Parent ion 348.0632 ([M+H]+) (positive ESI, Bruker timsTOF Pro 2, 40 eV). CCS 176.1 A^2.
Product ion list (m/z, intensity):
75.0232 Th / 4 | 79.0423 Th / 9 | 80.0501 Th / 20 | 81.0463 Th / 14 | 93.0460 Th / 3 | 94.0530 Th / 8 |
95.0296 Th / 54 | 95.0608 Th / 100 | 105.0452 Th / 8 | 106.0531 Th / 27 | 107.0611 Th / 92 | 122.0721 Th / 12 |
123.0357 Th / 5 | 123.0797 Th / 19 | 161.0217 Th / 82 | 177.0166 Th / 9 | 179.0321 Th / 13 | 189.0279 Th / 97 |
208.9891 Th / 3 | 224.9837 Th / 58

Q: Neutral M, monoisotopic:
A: 347.0551
Q: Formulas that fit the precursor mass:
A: C16H14NO6P (+0.1 ppm), C13H12F3N3O3S (+2.2 ppm), C8H15F2N5O4S2 (+7.4 ppm), C9H8F3N9OS (+10.0 ppm); 111 CHNOPSFCl formulas within 10 ppm
Q: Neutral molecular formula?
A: C13H12F3N3O3S
Q: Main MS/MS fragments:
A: 224.9837 C7H4F3O3S+; 161.0217 C7H4F3O+; 95.0608 C5H7N2+
Q: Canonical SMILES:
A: O=S(=O)(c1ccc(OC(F)(F)F)cc1)N1CC(c2cc[nH]n2)C1
Q: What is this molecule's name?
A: 3-{1-[4-(trifluoromethoxy)benzenesulfonyl]azetidin-3-yl}-1H-pyrazole
